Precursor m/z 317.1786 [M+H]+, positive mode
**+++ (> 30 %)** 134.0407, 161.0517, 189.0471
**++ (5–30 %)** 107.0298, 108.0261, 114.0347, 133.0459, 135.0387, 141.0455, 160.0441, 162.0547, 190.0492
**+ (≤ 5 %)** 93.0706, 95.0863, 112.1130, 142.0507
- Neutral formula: C17H21FN4O
- Annotated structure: CC1CCCN(C(=O)c2ccc(-n3cccn3)c(F)c2)C1CN
- Instrument: Bruker timsTOF Pro 2
- CE: 60 eV
- CCS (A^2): 179.2
